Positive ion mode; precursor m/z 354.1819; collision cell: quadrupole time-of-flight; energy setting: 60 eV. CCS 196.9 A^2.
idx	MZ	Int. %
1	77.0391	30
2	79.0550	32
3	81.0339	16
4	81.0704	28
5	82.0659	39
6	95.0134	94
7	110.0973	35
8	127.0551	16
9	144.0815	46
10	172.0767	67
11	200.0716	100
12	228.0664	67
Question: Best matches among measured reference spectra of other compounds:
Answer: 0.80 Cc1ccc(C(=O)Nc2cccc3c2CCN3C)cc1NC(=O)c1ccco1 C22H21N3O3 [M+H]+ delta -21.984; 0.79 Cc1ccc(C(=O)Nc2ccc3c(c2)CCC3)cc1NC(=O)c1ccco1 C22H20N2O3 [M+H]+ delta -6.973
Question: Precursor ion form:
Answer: [M+H]+
Question: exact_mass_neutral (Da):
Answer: 353.1739
Question: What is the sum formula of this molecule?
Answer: C20H23N3O3
Question: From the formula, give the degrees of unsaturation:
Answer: 11
Question: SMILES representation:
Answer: c1(NC(=O)c2ccco2)cc(C(=O)NC2CN3CCC2CC3)ccc1C
